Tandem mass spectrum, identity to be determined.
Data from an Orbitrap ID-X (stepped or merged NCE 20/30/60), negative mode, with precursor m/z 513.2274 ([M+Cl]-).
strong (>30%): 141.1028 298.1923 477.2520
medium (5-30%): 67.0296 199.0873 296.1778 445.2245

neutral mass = 478.2580
formula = C27H34N4O4
groups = ester, amide, methoxy, benzene ring, indole, piperidine
smiles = COC(=O)c1c(C)[nH]c(C(=O)N2CCC(CC(=O)NCCc3c[nH]c4ccc(C)cc34)CC2)c1C
